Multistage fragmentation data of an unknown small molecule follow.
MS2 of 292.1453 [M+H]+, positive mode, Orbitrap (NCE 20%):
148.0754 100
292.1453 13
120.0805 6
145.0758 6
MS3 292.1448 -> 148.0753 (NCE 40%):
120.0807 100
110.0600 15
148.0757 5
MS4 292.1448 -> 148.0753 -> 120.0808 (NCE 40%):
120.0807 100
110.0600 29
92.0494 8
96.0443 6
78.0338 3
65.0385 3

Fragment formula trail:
C18H18N3O+ -(C9H8N2)-> C9H10NO+ -(CO)-> C8H10N+
FORMULA	C18H17N3O
SMILES	O=C(CCCc1ccccn1)Nc1cnc2ccccc2c1
